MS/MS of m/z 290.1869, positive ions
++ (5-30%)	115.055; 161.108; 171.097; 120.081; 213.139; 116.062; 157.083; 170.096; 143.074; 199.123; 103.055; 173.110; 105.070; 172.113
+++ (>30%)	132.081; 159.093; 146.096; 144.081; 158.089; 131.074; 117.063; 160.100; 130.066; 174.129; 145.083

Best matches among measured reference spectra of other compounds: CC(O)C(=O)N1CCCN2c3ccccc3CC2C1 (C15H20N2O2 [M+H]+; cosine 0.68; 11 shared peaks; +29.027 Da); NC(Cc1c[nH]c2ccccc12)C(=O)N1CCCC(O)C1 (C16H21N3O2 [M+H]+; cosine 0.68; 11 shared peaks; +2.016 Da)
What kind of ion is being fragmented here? [M+H]+
Best-fit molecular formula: C16H23N3O2
Assign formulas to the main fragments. 159.093 C10H11N2+; 146.096 C10H12N+; 132.081 C9H10N+
Structure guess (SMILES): CC1(CNc2ccc3c(c2)CN(CC(N)=O)CC3)COC1
What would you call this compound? 2-(7-{[(3-methyloxetan-3-yl)methyl]amino}-1,2,3,4-tetrahydroisoquinolin-2-yl)acetamide
Instrument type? Bruker timsTOF Pro 2
Energy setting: 60 eV
CCS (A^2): 178.3
